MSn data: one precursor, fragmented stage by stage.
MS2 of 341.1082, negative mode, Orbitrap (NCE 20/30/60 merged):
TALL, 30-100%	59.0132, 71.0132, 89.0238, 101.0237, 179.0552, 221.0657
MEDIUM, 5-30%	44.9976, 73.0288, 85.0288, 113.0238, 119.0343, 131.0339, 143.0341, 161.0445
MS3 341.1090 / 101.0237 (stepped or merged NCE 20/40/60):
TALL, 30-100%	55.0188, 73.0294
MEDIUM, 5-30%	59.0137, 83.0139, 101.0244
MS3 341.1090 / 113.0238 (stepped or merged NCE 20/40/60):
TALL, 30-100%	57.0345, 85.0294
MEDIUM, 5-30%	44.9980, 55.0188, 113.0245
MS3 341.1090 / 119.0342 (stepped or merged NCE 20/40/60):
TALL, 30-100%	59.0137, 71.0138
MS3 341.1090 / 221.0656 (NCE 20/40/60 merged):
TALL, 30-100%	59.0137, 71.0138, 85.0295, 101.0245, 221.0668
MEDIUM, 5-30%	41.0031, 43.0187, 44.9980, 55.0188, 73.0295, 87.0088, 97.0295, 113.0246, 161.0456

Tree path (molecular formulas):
C12H21O11-, minus C8H16O8 gives C4H5O3-
C12H21O11-, minus C7H16O8 gives C5H5O3-
C12H21O11-, minus C8H14O7 gives C4H7O4-
C12H21O11-, minus C4H8O4 gives C8H13O7-
{"adduct": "[M-H]-", "formula": "C12H22O11", "class": "Organooxygen compounds", "smiles": "OCC1OC(OCC2OC(O)C(O)C(O)C2O)C(O)C(O)C1O", "name": "melibiose"}
